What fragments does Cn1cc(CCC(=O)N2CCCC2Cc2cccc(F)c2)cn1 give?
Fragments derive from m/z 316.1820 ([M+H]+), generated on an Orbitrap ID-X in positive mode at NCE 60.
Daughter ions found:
n;MZ;Abund (%)
1;95.0600;100
2;70.0648;23
3;109.0445;20
4;135.0602;6
5;109.0756;3
6;180.1182;3
7;163.0915;3
8;54.0336;3
